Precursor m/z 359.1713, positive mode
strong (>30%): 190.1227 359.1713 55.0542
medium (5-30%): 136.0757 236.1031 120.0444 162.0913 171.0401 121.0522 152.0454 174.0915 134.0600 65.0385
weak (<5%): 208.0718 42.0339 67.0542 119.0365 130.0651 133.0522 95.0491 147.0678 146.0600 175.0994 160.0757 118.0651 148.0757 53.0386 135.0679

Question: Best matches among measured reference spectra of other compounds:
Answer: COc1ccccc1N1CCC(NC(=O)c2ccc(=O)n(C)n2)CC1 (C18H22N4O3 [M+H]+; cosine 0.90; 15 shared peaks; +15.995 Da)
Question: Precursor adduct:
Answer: [M+H]+
Question: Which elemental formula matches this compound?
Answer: C18H22N4O4
Question: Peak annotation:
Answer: 236.1031 C11H14N3O3+, 190.1227 C12H16NO+, 162.0913 C10H12NO+, 152.0454 C6H6N3O2+, 136.0757 C8H10NO+, 121.0522 C7H7NO+, 120.0444 C7H6NO+, 55.0542 C4H7+
Question: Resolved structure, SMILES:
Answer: COc1ccccc1N1CCC(NC(=O)c2cn(C)c(=O)[nH]c2=O)CC1
Question: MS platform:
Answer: Orbitrap ID-X, MSn scans merged into one pseudo-MS2
Question: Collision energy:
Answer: merged NCE 20/30/40/60
